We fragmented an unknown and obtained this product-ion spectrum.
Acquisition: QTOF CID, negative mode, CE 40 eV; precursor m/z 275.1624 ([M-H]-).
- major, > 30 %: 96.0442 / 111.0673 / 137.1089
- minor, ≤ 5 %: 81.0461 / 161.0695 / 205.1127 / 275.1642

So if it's [M-H]-, the molecule itself is 275.1624 + 1.0073 = 276.1697 Da.
12 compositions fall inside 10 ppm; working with C13H20N6O (-0.7 ppm; RDBE 7).
Reading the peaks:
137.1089 C8H13N2-, loss of C5H6N4O
111.0673 C4H7N4-, loss of C9H12N2O
81.0461 C4H5N2-, loss of C9H14N4O
Which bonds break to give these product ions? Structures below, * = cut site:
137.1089 *c1cnn(CC(C)C)c1C
111.0673 *Nc1nc(C)nn1C
81.0461 *c1cnn(*)c1C
Best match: Cc1nc(NC(=O)c2cnn(CC(C)C)c2C)n(C)n1 [C13H20N6O]
